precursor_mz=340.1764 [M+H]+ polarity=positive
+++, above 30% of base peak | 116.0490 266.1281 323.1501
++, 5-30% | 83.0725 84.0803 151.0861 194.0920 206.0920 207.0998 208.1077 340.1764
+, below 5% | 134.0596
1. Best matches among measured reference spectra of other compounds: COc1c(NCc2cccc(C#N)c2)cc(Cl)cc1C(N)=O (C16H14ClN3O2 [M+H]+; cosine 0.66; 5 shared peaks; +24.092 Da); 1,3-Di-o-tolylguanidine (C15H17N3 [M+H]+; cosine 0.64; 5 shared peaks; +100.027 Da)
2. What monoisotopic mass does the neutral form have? 339.1695
3. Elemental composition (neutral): C18H21N5O2
4. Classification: Benzenoids > Benzene and substituted derivatives > Benzonitriles
5. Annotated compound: Alogliptin
6. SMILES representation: C1CCN(c2cc(=O)n(C)c(=O)n2Cc2ccccc2C#N)CC1N
7. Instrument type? Orbitrap ID-X
8. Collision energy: NCE 30
